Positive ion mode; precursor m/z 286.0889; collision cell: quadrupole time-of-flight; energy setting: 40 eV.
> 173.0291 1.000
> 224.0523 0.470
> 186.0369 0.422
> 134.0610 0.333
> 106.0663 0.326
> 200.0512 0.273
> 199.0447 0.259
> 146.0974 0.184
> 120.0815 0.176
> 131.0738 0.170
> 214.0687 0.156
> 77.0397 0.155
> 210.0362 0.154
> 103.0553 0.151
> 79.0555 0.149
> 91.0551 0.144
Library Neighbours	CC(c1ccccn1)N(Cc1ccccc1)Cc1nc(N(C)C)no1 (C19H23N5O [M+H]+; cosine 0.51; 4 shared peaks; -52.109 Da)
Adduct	[M+H]+
Formula	C13H13F2NO4
Smiles	C=CCOC(C)C(=O)Nc1ccc2c(c1)OC(F)(F)O2
Name	N-(2,2-difluoro-1,3-dioxaindan-5-yl)-2-(prop-2-en-1-yloxy)propanamide
